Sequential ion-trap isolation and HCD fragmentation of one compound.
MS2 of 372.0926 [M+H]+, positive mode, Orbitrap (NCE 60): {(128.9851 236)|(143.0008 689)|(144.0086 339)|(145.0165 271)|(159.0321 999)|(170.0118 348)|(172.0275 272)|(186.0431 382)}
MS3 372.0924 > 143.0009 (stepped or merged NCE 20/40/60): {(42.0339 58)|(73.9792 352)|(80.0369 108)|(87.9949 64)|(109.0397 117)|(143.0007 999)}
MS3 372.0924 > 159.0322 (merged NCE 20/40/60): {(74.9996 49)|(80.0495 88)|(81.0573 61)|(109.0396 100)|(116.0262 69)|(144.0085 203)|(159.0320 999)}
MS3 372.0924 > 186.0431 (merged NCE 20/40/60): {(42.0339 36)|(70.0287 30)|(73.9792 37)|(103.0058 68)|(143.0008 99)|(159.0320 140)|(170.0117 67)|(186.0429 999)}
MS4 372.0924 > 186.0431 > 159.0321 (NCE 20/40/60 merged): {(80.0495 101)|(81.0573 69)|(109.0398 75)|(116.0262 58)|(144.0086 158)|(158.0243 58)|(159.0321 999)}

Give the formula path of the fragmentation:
C16H17ClF2N3O3+ -(C11H13F2NO2)-> C5H4ClN2O+
C16H17ClF2N3O3+ -(C9H8F2O2)-> C7H9ClN3O+ -(CHN)-> C6H8ClN2O+
- Anyone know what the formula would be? C16H16ClF2N3O3
- Write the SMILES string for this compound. COc1ncc(Cl)c(N2CCOC(c3ccc(OC(F)F)cc3)C2)n1
